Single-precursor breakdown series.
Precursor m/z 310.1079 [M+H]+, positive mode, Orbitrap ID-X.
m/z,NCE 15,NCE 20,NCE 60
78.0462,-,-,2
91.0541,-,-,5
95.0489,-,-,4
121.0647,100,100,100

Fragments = 121.0647 C8H9O+
Formula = C18H15NO4
Class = 1-benzylquinolines
Smiles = COc1ccc(Cn2cc(C(=O)O)c(=O)c3ccccc32)cc1
Name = BQCA
